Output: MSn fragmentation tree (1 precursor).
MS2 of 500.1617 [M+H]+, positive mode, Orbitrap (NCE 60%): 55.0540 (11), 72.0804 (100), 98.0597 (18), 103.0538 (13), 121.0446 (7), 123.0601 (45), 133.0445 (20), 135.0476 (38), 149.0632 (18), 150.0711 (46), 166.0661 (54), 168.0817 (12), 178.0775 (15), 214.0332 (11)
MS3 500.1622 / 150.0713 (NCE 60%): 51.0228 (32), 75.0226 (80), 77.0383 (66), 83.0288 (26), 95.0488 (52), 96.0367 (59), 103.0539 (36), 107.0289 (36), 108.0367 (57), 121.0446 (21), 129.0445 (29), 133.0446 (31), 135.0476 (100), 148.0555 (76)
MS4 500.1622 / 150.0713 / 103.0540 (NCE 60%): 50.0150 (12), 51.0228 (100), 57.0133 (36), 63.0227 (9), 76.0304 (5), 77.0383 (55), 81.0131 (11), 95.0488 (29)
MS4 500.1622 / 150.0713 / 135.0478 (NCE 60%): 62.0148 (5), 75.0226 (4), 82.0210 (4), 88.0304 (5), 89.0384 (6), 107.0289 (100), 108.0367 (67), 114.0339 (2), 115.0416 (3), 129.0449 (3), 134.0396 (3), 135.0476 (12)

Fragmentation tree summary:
C23H26F4N3O3S+, minus C14H17F3N2O3S gives C9H9FN+, minus CH2FN gives C8H7+
C23H26F4N3O3S+, minus C14H17F3N2O3S gives C9H9FN+, minus CH3 gives C8H6FN+
Neutral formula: C23H25F4N3O3S. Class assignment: Carboxylic acids and derivatives / Amino acids, peptides, and analogues. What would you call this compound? PFI-2. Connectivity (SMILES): N(C(Cc1cccc(C(F)(F)F)c1)C(=O)N1CCCC1)S(=O)(=O)c1cc(F)c2c(c1)CCNC2.
